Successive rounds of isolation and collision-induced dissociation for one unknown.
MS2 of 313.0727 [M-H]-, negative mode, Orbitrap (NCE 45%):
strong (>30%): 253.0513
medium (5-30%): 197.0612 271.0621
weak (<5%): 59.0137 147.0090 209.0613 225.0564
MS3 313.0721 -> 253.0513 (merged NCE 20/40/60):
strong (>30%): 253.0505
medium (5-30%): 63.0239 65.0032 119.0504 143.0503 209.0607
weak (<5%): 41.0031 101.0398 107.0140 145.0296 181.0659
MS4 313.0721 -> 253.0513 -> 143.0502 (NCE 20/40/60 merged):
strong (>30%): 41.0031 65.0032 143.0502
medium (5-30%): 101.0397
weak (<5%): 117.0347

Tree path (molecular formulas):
C17H13O6- -(C2H4O2)-> C15H9O4- -(C5H2O3)-> C10H7O-
Q: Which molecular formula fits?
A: C17H14O6
Q: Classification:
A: Phenylpropanoids and polyketides / Flavonoids
Q: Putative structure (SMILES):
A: CC(=O)OC1C(=O)c2c(O)cc(O)cc2OC1c1ccccc1
